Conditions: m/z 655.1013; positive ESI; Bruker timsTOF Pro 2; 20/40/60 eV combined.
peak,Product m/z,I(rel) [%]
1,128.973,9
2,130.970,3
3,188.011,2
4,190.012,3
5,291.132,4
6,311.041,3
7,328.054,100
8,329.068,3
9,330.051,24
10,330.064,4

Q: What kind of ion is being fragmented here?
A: [2M+H]+
Q: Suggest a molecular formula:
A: C15H12ClF2NO3
Q: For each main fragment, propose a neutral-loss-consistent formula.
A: 128.973 C5H2ClO2+
Q: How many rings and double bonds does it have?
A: 9
Q: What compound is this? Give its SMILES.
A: O=C(c1ccoc1Cl)N1CC(O)CC1c1ccc(F)c(F)c1
